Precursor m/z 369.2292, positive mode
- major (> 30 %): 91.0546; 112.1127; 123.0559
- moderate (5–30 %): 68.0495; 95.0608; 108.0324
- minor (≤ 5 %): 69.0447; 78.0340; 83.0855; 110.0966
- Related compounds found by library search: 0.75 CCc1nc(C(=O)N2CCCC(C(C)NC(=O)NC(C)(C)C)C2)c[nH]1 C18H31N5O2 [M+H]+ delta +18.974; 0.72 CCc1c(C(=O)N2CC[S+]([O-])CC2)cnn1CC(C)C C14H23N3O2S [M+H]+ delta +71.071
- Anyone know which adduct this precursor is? [M+H]+
- Elemental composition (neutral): C21H28N4O2
- Are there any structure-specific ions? 91.0546 = benzyl/tropylium
- 2D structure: c1(C(=O)N2CC(C)C(CCNC(=O)Cc3ccccc3)C2)cn[nH]c1CC
- Which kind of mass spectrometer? Bruker timsTOF Pro 2
- Collision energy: 60 eV
- CCS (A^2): 190.1
